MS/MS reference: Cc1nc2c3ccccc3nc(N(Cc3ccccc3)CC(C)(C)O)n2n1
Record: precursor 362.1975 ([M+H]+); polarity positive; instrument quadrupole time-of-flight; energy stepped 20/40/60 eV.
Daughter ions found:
# strong, above 30% of base peak
91.054, 201.078, 362.198
# medium, 5-30%
162.128, 174.091
# weak, below 5%
65.039, 265.145
